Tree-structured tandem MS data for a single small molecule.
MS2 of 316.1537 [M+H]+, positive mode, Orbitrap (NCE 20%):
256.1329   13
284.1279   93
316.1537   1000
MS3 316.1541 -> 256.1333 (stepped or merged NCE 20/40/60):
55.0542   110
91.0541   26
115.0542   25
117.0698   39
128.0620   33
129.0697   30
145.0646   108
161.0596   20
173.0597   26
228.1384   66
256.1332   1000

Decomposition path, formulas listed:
C18H22NO4+ -(C2H4O2)-> C16H18NO2+
What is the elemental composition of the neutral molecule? C18H21NO4. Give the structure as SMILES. COC(=O)C1CCN(Cc2cc(=O)oc3cc(C)ccc23)CC1.
